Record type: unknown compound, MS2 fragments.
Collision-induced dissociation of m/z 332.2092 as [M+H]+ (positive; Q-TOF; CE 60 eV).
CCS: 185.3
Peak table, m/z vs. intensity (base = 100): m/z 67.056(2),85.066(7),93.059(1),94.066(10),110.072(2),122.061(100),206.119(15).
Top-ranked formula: C17H25N5O2
Groups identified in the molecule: amide
Propose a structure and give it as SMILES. Cc1nnc(C(C)NC(=O)c2cc(C)n(C3CCCOC3)c2C)[nH]1
What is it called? 2,5-dimethyl-N-[1-(5-methyl-4H-1,2,4-triazol-3-yl)ethyl]-1-(oxan-3-yl)-1H-pyrrole-3-carboxamide
